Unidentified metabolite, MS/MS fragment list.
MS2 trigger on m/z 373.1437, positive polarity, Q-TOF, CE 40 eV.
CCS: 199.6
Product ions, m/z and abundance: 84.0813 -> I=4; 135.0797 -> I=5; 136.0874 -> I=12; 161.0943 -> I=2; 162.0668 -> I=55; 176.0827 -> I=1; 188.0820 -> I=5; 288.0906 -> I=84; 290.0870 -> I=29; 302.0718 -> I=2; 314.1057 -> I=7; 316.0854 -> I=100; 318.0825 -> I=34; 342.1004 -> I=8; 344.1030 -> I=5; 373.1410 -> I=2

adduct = [M+H]+
formula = C19H21ClN4O2
smiles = CN1CCN(c2ccc(NC(=O)C3Cc4cc(Cl)ccc4O3)cn2)CC1
